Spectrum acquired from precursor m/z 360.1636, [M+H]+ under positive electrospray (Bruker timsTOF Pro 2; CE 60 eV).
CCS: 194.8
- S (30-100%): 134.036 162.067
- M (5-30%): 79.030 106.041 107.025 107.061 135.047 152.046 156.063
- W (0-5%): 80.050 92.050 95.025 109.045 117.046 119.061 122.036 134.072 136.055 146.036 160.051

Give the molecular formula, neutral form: C18H19F2N5O
Elucidated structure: O=C(Nc1cnc(C2CC2)nc1)N1CCN(c2cc(F)ccc2F)CC1
